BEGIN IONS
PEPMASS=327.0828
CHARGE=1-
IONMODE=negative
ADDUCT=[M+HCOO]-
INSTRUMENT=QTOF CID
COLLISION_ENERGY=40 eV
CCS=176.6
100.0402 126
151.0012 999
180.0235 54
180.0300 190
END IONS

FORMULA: C13H15FN2O2S
RDBE: 7
SMILES: C(NC(=O)NCC(C)O)c1cc2cc(F)ccc2s1
